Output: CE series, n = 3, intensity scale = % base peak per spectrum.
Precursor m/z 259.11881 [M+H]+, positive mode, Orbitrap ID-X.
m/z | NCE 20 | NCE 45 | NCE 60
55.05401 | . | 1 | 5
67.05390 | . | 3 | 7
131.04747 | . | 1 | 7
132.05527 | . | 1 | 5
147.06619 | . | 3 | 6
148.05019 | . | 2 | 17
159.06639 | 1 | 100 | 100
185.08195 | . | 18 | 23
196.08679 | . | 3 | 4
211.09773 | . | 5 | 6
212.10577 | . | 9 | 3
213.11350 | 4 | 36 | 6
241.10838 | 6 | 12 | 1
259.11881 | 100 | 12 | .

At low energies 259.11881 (C13H15N4O2+) dominates the spectrum; 159.06639 (C8H7N4+) does so at high energies.
{"fragments": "241.10838 C13H13N4O+; 213.11350 C12H13N4+; 185.08195 C10H9N4+; 159.06639 C8H7N4+", "formula": "C13H14N4O2", "smiles": "O=C(O)C1CCN(c2ccc3nccnc3n2)CC1"}
